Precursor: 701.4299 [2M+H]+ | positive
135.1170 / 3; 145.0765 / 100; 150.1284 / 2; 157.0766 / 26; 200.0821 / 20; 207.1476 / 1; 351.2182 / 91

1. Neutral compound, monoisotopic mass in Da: 350.2107
2. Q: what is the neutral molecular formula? C21H26N4O
3. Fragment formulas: 351.2182 C21H27N4O+; 200.0821 C11H10N3O+; 157.0766 C10H9N2+; 145.0765 C9H9N2+
4. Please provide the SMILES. O=C(NCc1cnn(-c2ccccc2)c1)NC1CC2CC1C1CCCC21
5. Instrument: Bruker timsTOF Pro 2
6. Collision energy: 60 eV
7. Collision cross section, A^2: 267.0
